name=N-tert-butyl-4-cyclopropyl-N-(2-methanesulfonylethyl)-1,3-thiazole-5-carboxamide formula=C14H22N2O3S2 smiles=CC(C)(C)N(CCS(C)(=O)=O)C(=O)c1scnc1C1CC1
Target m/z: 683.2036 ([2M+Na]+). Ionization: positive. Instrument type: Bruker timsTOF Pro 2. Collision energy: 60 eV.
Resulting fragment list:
297.036 -> 61 = C12H13N2O3S2+; 195.057 -> 100 = C9H11N2OS+; 152.020 -> 25
Collision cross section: 246.5
